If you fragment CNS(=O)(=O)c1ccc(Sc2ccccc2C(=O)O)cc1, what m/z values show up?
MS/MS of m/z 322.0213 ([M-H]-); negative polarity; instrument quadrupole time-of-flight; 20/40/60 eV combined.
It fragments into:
mz,intensity,formula
92.0261,58,C6H4O-
93.0343,139,C6H5O-
93.9968,103,CH4NO2S-
108.0036,104,C6H4S-
108.0210,53,
109.0111,72,C6H5S-
123.9983,161,C6H4OS-
183.0266,51,C12H7S-
184.0349,195,C12H8S-
185.0433,168,C12H9S-
186.0226,999,
201.9998,195,C7H8NO2S2-
212.0543,38,
214.0687,137,
276.0157,316,C13H10NO2S2-
278.0311,526,C13H12NO2S2-
Collision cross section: 172.7
